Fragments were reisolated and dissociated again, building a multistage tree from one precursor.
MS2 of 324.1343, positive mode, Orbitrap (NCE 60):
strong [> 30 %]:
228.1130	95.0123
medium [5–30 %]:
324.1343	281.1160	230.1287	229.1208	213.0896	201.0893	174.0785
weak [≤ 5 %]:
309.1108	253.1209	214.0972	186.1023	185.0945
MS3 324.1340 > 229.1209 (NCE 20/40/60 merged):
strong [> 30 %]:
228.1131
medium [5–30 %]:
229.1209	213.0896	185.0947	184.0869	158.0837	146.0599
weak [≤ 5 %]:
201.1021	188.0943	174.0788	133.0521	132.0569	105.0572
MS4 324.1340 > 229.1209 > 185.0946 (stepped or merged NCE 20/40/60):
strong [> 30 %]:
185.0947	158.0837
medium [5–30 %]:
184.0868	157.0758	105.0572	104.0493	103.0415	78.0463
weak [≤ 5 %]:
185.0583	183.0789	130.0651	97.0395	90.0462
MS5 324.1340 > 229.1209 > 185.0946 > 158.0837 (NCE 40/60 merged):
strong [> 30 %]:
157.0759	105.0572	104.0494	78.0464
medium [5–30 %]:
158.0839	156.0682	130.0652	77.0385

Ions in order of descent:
C18H18N3O3+ -(C5H3O2)-> C13H15N3O+ -(C2H4O)-> C11H11N3+ -(CHN)-> C10H10N2+
ADDUCT	[M+H]+
FORMULA	C18H17N3O3
SMILES	COc1cccc(-c2cn3c(n2)N(C(=O)c2ccco2)CCC3)c1
NAME	8-(FURAN-2-CARBONYL)-2-(3-METHOXYPHENYL)-5H,6H,7H,8H-IMIDAZO[1,2-A]PYRIMIDINE
